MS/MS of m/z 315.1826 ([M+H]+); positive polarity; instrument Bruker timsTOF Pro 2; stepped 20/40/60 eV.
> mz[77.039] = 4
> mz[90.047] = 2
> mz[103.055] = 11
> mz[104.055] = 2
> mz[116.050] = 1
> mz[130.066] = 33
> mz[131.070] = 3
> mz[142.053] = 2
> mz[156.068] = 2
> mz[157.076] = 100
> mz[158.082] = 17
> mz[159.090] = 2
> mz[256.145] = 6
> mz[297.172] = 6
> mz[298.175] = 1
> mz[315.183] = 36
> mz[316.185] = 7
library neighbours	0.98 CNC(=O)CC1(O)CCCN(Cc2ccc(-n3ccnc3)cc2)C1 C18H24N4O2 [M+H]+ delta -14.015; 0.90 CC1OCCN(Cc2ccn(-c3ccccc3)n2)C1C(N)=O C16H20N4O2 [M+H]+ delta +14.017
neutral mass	314.1743
candidate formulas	C9H24ClFN8O (+2.4 ppm), C17H22N4O2 (+3.3 ppm), C12H22F4N4O (+7.5 ppm); 27 CHNOPSFCl formulas within 10 ppm
formula	C17H22N4O2
neutral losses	H2O (water) to 297.172
smiles	NC(=O)CC1(O)CCCN(Cc2ccc(-n3ccnc3)cc2)C1
